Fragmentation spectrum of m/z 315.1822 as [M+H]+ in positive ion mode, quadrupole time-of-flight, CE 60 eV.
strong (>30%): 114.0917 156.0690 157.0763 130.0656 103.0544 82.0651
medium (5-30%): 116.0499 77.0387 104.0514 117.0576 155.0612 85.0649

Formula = C17H22N4O2
Name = 2-(methoxymethyl)-1-[(1-phenyl-1H-imidazol-2-yl)methyl]pyrrolidine-2-carboxamide
Smiles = COCC1(C(N)=O)CCCN1Cc1nccn1-c1ccccc1
